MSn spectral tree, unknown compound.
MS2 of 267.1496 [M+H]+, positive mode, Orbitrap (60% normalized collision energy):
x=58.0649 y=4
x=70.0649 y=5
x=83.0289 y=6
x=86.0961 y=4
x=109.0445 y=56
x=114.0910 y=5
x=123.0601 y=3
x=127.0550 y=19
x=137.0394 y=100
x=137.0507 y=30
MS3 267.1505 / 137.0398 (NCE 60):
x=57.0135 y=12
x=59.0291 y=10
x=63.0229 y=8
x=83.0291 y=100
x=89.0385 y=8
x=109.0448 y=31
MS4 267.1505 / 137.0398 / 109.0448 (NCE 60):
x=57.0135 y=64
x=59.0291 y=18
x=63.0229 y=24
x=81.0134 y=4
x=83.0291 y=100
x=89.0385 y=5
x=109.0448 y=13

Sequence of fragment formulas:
C14H20FN2O2+, minus C6H14N2O gives C8H6FO+, minus CO gives C7H6F+
1. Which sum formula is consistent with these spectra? C14H19FN2O2
2. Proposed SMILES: Cc1cc(C(=O)NCC2CN(C)CCO2)ccc1F
